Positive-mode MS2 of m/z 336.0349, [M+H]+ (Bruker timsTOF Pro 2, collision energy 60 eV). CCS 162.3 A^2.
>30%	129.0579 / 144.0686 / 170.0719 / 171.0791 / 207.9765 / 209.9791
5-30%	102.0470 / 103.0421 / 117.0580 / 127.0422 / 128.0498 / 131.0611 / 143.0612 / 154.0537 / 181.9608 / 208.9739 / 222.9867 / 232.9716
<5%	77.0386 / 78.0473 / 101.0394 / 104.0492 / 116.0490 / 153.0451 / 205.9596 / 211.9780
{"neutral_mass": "335.0269", "precursor_ion": "C14H15BrN3O2+", "fragments": "207.9765 C9H7BrN+, 170.0719 C10H8N3+, 129.0579 C9H7N+, 128.0498 C9H6N+, 117.0580 C8H7N+", "formula": "C14H14BrN3O2", "rdbe": "9", "smiles": "COCCc1nc(Cc2c[nH]c3ccc(Br)cc23)no1", "name": "5-bromo-3-{[5-(2-methoxyethyl)-1,2,4-oxadiazol-3-yl]methyl}-1H-indole"}
